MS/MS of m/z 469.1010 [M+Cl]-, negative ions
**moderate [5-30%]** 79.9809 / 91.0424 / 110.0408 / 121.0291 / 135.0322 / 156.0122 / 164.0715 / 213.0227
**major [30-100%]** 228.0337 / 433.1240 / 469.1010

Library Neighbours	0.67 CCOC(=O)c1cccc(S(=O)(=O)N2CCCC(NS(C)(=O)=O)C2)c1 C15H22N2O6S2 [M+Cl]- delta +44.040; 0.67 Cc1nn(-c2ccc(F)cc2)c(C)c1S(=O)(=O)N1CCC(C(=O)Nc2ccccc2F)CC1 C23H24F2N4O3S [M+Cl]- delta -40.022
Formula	C21H23FN2O5S
Neutral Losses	ClH (hydrogen chloride) to 433.1240
Groups	ester, amide, sulfonamide, benzene ring, piperidine, aryl fluoride
Smiles	CCOC(=O)c1cccc(S(=O)(=O)N2CCC(C(=O)Nc3ccc(F)cc3)CC2)c1
Instrument	Orbitrap ID-X
Collision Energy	merged NCE 15/20/60
